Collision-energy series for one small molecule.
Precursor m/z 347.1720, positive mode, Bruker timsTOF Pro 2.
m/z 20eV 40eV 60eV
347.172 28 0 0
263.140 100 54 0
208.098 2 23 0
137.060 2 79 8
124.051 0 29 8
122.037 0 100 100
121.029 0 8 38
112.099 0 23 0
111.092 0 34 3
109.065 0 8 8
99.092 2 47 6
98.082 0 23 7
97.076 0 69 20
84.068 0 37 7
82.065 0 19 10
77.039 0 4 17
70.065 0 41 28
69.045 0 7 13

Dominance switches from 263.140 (C14H19N2O3+) to 122.037 (C5H4N3O+) across the collision energy range.
Q: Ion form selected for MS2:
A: [M+H]+
Q: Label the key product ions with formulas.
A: 263.140 C14H19N2O3+; 208.098 C11H14NO3+; 137.060 C8H9O2+; 124.051 C5H6N3O+; 122.037 C5H4N3O+; 121.029 C7H5O2+; 112.099 C6H12N2+; 111.092 C6H11N2+
Q: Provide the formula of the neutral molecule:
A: C17H22N4O4
Q: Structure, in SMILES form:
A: COc1ccccc1OCC(=O)N1CCN(Cc2noc(C)n2)CC1
Q: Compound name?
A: 2-(2-methoxyphenoxy)-1-{4-[(5-methyl-1,2,4-oxadiazol-3-yl)methyl]piperazin-1-yl}ethan-1-one
